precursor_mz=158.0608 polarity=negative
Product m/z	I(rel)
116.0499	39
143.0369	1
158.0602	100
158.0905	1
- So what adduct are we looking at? [M-H]-
- Write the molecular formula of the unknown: C10H9NO
- Natural-product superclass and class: Alkaloids / Tryptophan alkaloids / Simple indole alkaloids
- Identify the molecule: 3-Acetylindole
- Structure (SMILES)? CC(=O)c1c[nH]c2ccccc12
- Organisms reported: Strychnos cathayensis
- MS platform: Orbitrap ID-X
- CE: stepped or merged NCE 20/45/60
